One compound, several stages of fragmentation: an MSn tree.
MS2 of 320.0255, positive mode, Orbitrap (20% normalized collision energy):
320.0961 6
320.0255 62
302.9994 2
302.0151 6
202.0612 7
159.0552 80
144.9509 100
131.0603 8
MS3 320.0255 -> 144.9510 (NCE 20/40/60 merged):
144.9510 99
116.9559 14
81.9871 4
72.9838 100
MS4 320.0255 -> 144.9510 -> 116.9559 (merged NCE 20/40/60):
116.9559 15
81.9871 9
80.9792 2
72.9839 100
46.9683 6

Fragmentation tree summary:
C14H11ClN3O2S+ -(C9H9N3O)-> C5H2ClOS+ -(CO)-> C4H2ClS+
Adduct	[M+H]+
Formula	C14H10ClN3O2S
Smiles	c1cnc(CNC(=O)c2ccc(Cl)s2)c(-c2ccoc2)n1
